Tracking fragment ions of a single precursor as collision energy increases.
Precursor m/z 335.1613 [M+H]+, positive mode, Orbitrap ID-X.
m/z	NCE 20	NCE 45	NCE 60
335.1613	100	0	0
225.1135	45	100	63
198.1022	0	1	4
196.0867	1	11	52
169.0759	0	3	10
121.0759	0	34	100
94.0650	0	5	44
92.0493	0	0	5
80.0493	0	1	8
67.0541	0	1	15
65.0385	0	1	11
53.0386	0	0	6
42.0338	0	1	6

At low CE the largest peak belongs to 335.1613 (C18H19N6O+); by high CE, 121.0759 (C7H9N2+) is largest.
{"formula": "C18H18N6O", "smiles": "c1cncc(-c2nc3c(c(NCc4nc(C5CC5)no4)n2)CCC3)c1"}
